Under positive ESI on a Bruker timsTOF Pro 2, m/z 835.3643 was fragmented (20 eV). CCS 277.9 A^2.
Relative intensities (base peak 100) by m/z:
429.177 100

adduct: [2M+Na]+
neutral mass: 406.1868
formula: C22H25F3N2O2
